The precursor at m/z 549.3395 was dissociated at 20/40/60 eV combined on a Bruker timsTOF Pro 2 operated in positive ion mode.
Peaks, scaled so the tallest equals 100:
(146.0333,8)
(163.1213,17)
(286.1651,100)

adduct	[2M+Na]+
formula	C13H21N5O
precursor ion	C26H42N10NaO2+
smiles	Cn1ccc(NC(=O)N2CCN(CC3CC3)CC2)n1
